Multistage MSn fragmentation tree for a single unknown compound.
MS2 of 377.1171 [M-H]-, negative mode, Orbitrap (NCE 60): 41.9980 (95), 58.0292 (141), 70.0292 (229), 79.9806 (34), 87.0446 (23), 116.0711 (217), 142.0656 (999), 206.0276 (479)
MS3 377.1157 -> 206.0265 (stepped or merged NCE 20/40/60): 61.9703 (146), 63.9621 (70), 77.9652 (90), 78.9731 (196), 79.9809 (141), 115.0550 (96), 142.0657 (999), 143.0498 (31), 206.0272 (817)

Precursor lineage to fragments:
C18H21N2O5S- -(C8H13NO3)-> C10H8NO2S-
What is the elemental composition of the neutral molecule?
C18H22N2O5S
Molecular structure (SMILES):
CC(C)(CNC(=O)CCNS(=O)(=O)c1ccc2ccccc2c1)C(=O)O
So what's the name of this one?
2,2-dimethyl-3-[3-(naphthalene-2-sulfonamido)propanamido]propanoic acid
